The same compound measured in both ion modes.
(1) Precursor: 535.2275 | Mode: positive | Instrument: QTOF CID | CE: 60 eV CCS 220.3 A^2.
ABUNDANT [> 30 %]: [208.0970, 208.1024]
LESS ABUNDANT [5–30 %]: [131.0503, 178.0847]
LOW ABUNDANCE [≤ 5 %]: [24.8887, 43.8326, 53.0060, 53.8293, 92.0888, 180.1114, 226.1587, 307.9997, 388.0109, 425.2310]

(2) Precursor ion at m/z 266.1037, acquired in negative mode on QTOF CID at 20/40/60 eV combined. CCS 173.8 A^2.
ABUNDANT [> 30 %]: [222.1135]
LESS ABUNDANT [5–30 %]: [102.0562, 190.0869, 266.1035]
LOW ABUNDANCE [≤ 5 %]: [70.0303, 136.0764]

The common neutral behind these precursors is 267.1101 from 535.2275 as [2M+H]+, 267.1110 from 266.1037 as [M-H]-.
Q: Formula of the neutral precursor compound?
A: C13H17NO5
Q: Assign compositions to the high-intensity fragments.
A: from the [M-H]- precursor, 222.1135 C12H16NO3-; 190.0869 C11H12NO2-; 136.0764 C8H10NO-; 102.0562 C4H8NO2-; 70.0303 C3H4NO-
Q: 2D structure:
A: COCc1cc(NC(=O)C(C)OC)cc(C(=O)O)c1
